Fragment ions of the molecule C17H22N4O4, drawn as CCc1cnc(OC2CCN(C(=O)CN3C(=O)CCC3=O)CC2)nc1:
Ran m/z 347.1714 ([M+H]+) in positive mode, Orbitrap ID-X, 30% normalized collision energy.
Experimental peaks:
67.054:205 82.065:31 84.081:651 112.039:169 125.071:999 140.034:396 157.061:65 159.092:29 161.096:21 169.061:99 223.108:955
